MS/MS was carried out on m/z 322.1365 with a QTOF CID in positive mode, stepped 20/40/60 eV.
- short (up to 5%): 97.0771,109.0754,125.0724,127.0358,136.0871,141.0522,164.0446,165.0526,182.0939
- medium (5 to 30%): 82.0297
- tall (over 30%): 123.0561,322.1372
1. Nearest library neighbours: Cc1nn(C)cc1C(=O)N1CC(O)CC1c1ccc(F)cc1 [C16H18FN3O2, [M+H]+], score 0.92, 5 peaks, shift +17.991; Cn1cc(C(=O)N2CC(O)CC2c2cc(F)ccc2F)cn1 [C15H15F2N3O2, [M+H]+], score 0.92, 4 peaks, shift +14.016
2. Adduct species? [M+H]+
3. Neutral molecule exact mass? 321.1289
4. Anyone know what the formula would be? C16H17F2N3O2
5. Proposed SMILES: O=C(c1cn(C)nc1C)N1CC(O)CC1c1ccc(F)c(F)c1
6. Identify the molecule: 5-(3,4-difluorophenyl)-1-(1,3-dimethyl-1H-pyrazole-4-carbonyl)pyrrolidin-3-ol
